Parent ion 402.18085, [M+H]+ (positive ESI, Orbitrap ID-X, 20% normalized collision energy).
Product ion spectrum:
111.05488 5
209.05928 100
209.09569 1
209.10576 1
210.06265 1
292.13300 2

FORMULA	C24H23N3O3
SMILES	Cc1nccc(OC2CCN(C(=O)c3ccccc3C(=O)c3ccccc3)CC2)n1
